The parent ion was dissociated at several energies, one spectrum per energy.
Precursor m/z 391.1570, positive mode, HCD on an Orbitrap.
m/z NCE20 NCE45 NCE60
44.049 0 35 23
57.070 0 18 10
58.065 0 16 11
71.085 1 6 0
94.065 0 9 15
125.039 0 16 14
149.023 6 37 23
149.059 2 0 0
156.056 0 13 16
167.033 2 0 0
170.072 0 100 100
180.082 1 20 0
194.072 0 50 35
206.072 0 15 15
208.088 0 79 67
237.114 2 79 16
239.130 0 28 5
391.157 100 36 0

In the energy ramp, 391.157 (C19H21F2N4O3+) starts as the base peak and 170.072 (C7H9FN3O+) ends as it.
1. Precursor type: [M+H]+
2. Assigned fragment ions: 239.130 C11H16FN4O+, 237.114 C11H14FN4O+, 208.088 C10H11FN3O+, 206.072 C10H9FN3O+, 194.072 C9H9FN3O+, 180.082 C10H11FNO+, 170.072 C7H9FN3O+, 156.056 C6H7FN3O+
3. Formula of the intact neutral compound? C19H20F2N4O3
4. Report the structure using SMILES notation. Cc1nc(N2CC3CN(C(=O)COc4ccccc4F)CC3C2)[nH]c(=O)c1F
